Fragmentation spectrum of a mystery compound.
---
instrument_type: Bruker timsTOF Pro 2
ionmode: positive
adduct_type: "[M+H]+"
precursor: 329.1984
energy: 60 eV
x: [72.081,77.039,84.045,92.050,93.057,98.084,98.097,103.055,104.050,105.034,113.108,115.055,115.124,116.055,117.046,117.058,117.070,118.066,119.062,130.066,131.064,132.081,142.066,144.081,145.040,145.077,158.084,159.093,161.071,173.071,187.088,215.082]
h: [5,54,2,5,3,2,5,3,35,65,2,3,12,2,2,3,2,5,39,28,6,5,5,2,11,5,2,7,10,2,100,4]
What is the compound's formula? C18H24N4O2
Elucidated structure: CC1CN(C)CCN1C(=O)CCCc1nnc(-c2ccccc2)o1
